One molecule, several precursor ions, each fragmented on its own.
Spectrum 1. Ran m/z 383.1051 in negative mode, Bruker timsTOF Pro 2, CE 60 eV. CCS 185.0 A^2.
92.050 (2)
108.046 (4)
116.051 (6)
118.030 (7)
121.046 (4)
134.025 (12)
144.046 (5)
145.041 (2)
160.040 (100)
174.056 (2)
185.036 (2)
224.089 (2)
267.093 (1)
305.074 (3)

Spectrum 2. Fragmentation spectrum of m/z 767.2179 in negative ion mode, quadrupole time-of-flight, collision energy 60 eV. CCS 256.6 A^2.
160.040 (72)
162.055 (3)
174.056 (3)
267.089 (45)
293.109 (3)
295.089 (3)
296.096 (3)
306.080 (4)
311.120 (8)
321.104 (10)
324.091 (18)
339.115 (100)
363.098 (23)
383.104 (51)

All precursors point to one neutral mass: 384.1124 from 383.1051 as [M-H]-, 384.1126 from 767.2179 as [2M-H]-.
1. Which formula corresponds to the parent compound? C20H17FN2O5
2. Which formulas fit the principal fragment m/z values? from the [2M-H]- precursor, 383.104 C20H16FN2O5-, 339.115 C19H16FN2O3-, 321.104 C19H14FN2O2-, 311.120 C18H16FN2O2-, 160.040 C9H6NO2-
3. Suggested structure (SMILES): CC1Oc2c(cccc2C(=O)N2CCc3c(F)ccc(C(=O)O)c3C2)NC1=O
